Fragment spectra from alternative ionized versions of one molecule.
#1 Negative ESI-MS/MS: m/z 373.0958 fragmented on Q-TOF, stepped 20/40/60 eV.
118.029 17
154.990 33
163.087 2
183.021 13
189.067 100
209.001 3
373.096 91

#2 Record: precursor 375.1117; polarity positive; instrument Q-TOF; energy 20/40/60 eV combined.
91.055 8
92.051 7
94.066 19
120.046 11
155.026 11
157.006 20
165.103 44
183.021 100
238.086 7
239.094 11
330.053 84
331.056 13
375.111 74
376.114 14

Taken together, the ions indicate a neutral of 374.1031 from 373.0958 as [M-H]-; 374.1044 from 375.1117 as [M+H]+.
FORMULA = C19H19ClN2O4
FRAGMENTS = from the [M+H]+ precursor, 330.053 C17H13ClNO4+, 183.021 C9H8ClO2+, 165.103 C9H13N2O+, 157.006 C7H6ClO2+, 94.066 C6H8N+
SMILES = CCNC(=O)c1cccc(NC(=O)Cc2cc(Cl)c3c(c2)OCCO3)c1
NAME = 3-[2-(8-chloro-2,3-dihydro-1,4-benzodioxin-6-yl)acetamido]-N-ethylbenzamide
